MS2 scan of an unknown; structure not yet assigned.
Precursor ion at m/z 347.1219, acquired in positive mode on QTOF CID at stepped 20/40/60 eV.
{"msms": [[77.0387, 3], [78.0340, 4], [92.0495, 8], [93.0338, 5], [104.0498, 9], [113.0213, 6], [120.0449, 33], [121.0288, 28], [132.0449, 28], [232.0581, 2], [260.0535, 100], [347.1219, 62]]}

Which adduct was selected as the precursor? [M+H]+
Chemical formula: C15H17F3N2O4
Which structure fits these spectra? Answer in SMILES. O=C(COCC(F)(F)F)Nc1ccc(C(=O)N2CCOCC2)cc1
